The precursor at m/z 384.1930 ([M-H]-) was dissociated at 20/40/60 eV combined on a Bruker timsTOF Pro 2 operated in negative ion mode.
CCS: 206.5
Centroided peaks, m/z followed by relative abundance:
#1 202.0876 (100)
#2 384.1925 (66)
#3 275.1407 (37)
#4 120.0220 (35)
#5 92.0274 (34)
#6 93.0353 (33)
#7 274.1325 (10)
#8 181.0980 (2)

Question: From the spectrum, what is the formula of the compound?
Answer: C21H27N3O4
Question: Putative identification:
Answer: 4-[(3,5-dimethyl-1,2-oxazol-4-yl)methoxy]-N-[1-(ethylcarbamoyl)cyclopentyl]benzamide
Question: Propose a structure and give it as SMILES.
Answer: CCNC(=O)C1(NC(=O)c2ccc(OCc3c(C)noc3C)cc2)CCCC1
